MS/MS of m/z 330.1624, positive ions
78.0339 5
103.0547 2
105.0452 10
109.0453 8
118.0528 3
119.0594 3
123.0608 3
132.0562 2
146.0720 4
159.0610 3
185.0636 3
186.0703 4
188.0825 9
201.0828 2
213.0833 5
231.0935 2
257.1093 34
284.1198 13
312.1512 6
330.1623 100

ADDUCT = [M+H]+
FORMULA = C18H20FN3O2
DIAGNOSTIC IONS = 109.0453 = fluorobenzyl
GROUPS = amide; benzene ring; pyridine; morpholine; aryl fluoride
SMILES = c1(C2CN(c3ccnc(C(=O)NCC)c3)CCO2)ccc(F)cc1
NAME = N-ethyl-4-[2-(4-fluorophenyl)morpholin-4-yl]pyridine-2-carboxamide
INSTRUMENT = Bruker timsTOF Pro 2
COLLISION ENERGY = stepped 20/40/60 eV
CCS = 181.8
